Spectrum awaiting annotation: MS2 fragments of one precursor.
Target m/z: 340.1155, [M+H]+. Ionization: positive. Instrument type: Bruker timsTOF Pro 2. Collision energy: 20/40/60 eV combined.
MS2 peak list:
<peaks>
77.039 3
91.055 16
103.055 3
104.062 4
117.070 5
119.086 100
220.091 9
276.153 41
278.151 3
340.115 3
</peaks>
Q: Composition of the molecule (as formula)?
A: C15H21N3O2S2
Q: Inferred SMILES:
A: Cc1cccc(C)c1CS(=O)(=O)c1nnc(NCC(C)C)s1
